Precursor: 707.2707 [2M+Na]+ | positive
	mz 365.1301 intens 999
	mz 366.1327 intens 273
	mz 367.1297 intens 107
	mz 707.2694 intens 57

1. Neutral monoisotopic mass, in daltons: 342.1402
2. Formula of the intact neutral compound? C19H22N2O2S
3. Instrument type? Bruker timsTOF Pro 2
4. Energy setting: 20/40/60 eV combined
5. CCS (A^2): 265.8
